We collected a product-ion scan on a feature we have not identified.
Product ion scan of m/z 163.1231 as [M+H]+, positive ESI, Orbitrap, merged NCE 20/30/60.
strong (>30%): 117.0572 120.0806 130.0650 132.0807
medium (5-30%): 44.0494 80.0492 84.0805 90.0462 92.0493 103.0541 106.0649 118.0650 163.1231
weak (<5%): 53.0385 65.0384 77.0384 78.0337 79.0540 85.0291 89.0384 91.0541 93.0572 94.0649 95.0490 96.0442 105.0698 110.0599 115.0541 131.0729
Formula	C10H14N2
Smiles	CNCCC=Cc1cccnc1
Name	Metanicotine
Reported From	Duboisia hopwoodii
